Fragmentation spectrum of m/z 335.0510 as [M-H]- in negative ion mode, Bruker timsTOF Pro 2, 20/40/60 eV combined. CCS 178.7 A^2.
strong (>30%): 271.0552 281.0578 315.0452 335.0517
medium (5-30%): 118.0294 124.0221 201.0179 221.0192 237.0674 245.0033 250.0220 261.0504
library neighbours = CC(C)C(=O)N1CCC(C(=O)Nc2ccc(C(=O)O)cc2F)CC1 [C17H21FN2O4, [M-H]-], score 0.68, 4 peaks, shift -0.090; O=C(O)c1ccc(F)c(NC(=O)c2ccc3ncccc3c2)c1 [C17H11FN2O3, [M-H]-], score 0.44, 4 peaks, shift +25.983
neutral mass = 336.0580
candidate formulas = C15H13FN2O4S (+0.8 ppm), C16H9FN6S (-3.2 ppm), C10H13F5N2O3S (+4.7 ppm); 114 CHNOPSFCl formulas within 10 ppm
formula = C15H13FN2O4S
precursor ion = C15H12FN2O4S-
fragments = 315.0452 C15H11N2O4S-, 271.0552 C14H11N2O2S-, 261.0504 C13H10FN2OS-
neutral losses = FH (hydrogen fluoride) to 315.0452
groups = carboxylic acid; amide; benzene ring; thiazole; aryl fluoride
smiles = C1COC(c2ncc(C(=O)Nc3cc(C(=O)O)ccc3F)s2)C1
name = 4-fluoro-3-[2-(oxolan-2-yl)-1,3-thiazole-5-amido]benzoic acid
